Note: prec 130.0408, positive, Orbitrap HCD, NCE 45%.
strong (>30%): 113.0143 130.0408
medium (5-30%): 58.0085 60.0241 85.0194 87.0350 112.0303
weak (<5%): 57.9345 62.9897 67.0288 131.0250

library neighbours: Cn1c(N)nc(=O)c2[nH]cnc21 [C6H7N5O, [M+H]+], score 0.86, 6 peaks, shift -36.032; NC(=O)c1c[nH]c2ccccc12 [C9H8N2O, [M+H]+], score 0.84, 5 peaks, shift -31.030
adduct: [M+H]+
neutral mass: 129.0338
candidate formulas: C4H4FN3O (-2.5 ppm)
formula: C4H4FN3O
fragments: 113.0143 C4H2FN2O+, 112.0303 C4H3FN3+, 87.0350 C3H4FN2+, 85.0194 C3H2FN2+, 67.0288 C3H3N2+
smiles: O=c1ncc(F)c(N)[nH]1
name: 5-Fluorocytosine
